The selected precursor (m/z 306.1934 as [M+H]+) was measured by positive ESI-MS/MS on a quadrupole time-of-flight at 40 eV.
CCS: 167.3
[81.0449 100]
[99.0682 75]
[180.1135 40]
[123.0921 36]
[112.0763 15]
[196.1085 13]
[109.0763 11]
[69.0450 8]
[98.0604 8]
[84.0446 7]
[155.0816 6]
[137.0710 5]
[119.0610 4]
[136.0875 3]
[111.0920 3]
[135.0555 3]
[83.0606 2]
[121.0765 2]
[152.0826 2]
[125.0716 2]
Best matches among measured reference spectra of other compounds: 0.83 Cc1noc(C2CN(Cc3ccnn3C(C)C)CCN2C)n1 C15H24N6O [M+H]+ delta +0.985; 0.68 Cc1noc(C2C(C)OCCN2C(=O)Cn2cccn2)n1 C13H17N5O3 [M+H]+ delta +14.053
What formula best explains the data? C15H23N5O2
Formula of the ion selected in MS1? C15H24N5O2+
Main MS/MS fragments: 196.1085 C9H14N3O2+, 180.1135 C9H14N3O+, 123.0921 C7H11N2+, 112.0763 C6H10NO+, 81.0449 C4H5N2+
Rings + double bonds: 7
Predicted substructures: tertiary amine; morpholine; pyrazole
Canonical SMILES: Cc1noc(C2C(C)OCCN2Cc2ccnn2C(C)C)n1
